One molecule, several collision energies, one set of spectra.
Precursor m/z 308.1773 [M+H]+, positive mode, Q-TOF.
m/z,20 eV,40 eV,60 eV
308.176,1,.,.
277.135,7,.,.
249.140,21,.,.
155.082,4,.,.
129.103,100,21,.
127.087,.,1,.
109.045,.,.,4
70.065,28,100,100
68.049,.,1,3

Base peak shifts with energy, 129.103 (C6H13N2O+) first, then 70.065 (C4H8N+) at the top of the ramp.
Fragments: 249.140 C14H18FN2O+, 129.103 C6H13N2O+, 70.065 C4H8N+
Formula: C16H22FN3O2
Smiles: CNC(=O)C1CCCN1C(=O)NCCCc1cccc(F)c1
